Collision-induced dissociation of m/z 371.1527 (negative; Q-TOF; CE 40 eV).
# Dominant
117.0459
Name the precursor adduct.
[M+HCOO]-
Candidate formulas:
C18H19FN4O (+0.6 ppm), C20H23ClN2 (-1.5 ppm), C10H26N6O2S2 (-4.2 ppm), C18H24F2OS (+8.9 ppm); 40 CHNOPSFCl formulas within 10 ppm
Molecular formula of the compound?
C18H19FN4O
Interpreted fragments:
117.0459 C7H5N2-
Please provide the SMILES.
O=C(NCCCn1cnc2ccccc21)NCc1ccc(F)cc1
